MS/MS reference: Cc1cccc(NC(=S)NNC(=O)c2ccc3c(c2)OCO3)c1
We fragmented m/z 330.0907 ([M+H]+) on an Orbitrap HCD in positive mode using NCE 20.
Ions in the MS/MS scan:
Mz <- c(108.0807, 123.0440, 149.0233, 150.0372, 165.0421, 181.0608, 223.0173)
abundance <- c(4, 3, 100, 2, 3, 64, 23)
